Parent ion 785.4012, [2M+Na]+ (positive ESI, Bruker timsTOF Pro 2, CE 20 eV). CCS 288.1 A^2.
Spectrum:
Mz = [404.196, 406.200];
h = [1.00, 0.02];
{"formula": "C22H27N3O3"}
